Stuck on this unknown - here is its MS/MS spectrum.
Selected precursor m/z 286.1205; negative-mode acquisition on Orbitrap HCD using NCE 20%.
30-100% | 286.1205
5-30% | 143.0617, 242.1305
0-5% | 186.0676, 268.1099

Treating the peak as [M-H]- leaves a neutral of 286.1205 + 1.0073 = 287.1278 Da.
Candidates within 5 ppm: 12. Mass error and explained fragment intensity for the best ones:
C8H17N9OS +0.3 ppm, 0%
C7H19ClFN7O2 +1.7 ppm, 54%
C15H17N3O3 +2.7 ppm, 100%
C13H19F2N3S +3.5 ppm, 28%
C12H21ClF3NO +4.9 ppm, 11%
Fragment-based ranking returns C15H17N3O3; error = +2.7 ppm, RDBE = 9.
Sub-formulas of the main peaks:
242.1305 C14H16N3O-, loss of carbon dioxide (CO2)
186.0676 C10H8N3O-, loss of C5H8O2
143.0617 C9H7N2-, loss of C6H9NO3
Annotation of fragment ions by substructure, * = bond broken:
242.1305 *CCCCNC(=O)c1ccc(-c2ccn[nH]2)cc1
186.0676 *NC(=O)c1ccc(-c2ccn[nH]2)cc1
143.0617 *c1ccc(-c2ccn[nH]2)cc1
Output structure O=C(O)CCCCNC(=O)c1ccc(-c2ccn[nH]2)cc1, formula C15H17N3O3.
Closely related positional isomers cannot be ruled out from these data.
